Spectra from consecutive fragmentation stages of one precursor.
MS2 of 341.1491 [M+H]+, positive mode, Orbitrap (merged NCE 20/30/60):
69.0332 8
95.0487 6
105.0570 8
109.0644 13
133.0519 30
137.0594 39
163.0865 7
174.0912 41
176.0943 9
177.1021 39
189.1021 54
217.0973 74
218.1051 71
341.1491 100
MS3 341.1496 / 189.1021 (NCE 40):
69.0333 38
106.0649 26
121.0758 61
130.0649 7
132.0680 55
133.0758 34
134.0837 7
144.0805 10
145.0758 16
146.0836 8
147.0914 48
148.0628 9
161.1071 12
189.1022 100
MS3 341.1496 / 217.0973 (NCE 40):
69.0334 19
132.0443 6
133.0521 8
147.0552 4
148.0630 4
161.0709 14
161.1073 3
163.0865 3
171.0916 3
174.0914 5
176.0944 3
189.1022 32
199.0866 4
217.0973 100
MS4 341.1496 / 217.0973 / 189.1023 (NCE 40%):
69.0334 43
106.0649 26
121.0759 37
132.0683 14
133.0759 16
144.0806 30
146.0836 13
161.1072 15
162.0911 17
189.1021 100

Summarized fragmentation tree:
C19H21N2O4+, minus C8H8O3 gives C11H13N2O+
C19H21N2O4+, minus C7H8O2 gives C12H13N2O2+, minus CO gives C11H13N2O+
Formula	C19H20N2O4
Smiles	COc1ccc(OCC(=O)Nc2ccc(N3CCCC3=O)cc2)cc1
